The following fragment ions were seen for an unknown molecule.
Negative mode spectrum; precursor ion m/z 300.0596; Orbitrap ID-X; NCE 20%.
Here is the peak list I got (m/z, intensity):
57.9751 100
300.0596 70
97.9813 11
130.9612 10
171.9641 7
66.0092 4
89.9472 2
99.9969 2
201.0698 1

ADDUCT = [M-H]-
NEUTRAL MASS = 301.0667
PRECURSOR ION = C10H14N5O2S2-
FRAGMENTS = 130.9612 C2HN3S2-, 97.9813 C2N3S-, 57.9751 CNS-
FORMULA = C10H15N5O2S2
RDBE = 6
GROUPS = amide, thioether, piperidine
SMILES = NC(=O)C1CCN(C(=O)CSc2nnc(N)s2)CC1
NAME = 1-{[(5-amino-1,3,4-thiadiazol-2-yl)sulfanyl]acetyl}piperidine-4-carboxamide
